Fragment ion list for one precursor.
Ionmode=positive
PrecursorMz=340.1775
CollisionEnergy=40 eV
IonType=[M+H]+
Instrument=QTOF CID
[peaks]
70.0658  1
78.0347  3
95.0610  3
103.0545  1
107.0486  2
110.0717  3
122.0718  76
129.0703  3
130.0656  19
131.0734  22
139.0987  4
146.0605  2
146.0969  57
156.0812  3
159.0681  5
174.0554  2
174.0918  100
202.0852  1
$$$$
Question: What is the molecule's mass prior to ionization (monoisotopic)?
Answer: 339.1695
Question: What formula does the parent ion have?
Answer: C18H22N5O2+
Question: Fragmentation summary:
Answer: 174.0918 C11H12NO+; 146.0969 C10H12N+; 122.0718 C6H8N3+
Question: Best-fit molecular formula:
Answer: C18H21N5O2
Question: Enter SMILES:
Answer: CCOc1cccc2[nH]cc(CC(=O)NC3(c4nnc[nH]4)CCC3)c12
